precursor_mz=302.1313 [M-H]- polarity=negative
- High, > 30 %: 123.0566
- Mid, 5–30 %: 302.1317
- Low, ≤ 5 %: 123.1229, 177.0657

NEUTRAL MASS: 303.1383
FORMULA: C16H18FN3O2
PRECURSOR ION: C16H17FN3O2-
GROUPS: amide; benzene ring; pyrimidine; aryl fluoride
SMILES: Cc1ccc(F)cc1NC(=O)CCn1cnc(C)c(C)c1=O
INSTRUMENT: Bruker timsTOF Pro 2
COLLISION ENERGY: 20 eV
CCS: 174.1
